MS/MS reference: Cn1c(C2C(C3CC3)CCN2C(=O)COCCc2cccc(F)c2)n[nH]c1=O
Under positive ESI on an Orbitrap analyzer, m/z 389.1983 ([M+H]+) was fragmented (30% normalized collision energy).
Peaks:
81.069  55 <C6H9+>; 100.050  74 <C3H6N3O+>; 103.054  72 <C8H7+>; 110.096  224 <C7H12N+>; 112.050  269 <C4H6N3O+>; 123.060  1000 <C8H8F+>; 164.082  47 <C8H10N3O+>; 180.113  267 <C9H14N3O+>; 192.113  937 <C10H14N3O+>; 209.140  47 <C10H17N4O+>; 249.135  68 <C12H17N4O2+>; 262.161  62; 267.146  75; 290.156  86; 389.199  102 <C20H26FN4O3+>
